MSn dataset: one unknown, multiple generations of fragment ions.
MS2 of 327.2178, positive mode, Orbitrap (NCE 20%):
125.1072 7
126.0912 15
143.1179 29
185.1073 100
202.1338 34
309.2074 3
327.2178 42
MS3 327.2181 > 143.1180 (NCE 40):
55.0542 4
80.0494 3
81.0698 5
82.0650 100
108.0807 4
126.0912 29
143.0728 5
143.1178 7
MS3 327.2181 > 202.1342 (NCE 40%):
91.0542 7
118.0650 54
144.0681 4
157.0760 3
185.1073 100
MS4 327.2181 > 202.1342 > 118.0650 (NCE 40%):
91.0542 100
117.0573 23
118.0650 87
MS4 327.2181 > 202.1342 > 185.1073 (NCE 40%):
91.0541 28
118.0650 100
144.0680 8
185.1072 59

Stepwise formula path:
C19H27N4O+ -(C12H12N2)-> C7H15N2O+
C19H27N4O+ -(C7H11NO)-> C12H16N3+ -(H3N)-> C12H13N2+
What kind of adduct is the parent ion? [M+H]+. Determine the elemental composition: C19H26N4O. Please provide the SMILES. CCC(NC(=O)CCC1CCNC1)c1ncc(-c2ccccc2)[nH]1.
